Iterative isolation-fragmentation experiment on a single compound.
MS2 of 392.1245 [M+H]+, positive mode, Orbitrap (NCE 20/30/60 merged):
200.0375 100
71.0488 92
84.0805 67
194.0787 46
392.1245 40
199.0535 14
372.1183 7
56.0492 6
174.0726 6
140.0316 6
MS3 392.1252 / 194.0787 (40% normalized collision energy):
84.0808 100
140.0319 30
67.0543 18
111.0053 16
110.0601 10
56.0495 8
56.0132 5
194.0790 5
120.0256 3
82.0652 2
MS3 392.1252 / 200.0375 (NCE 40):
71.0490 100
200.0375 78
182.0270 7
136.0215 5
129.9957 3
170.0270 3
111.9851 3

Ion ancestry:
C16H21F3N3O3S+, minus C8H10N2O2S gives C8H11F3NO+
Neutral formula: C16H20F3N3O3S
Which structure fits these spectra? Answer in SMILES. O1CCCC1c1nc(C(=O)NC2CCN(C(=O)CC(F)(F)F)CC2)cs1
